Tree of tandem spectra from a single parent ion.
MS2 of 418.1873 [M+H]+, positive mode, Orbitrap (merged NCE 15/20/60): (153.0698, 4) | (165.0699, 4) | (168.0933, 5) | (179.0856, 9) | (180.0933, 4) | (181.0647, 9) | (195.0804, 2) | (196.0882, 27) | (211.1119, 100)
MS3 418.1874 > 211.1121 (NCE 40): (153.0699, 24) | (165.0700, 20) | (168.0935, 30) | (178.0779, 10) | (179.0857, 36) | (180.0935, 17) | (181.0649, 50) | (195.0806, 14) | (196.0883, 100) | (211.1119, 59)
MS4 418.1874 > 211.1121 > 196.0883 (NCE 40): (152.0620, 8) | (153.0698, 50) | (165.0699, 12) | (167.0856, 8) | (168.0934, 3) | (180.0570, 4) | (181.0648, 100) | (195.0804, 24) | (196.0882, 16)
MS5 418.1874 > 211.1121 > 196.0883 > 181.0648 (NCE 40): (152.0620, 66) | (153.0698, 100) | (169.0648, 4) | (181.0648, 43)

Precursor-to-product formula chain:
C23H24N5O3+ -(C8H9N5O2)-> C15H15O+ -(CH3)-> C14H12O+ -(CH3)-> C13H9O+
- what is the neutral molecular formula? C23H23N5O3
- What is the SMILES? COc1ccc(C(NC(=O)NCc2nc(-c3ccco3)n[nH]2)c2ccc(C)cc2)cc1
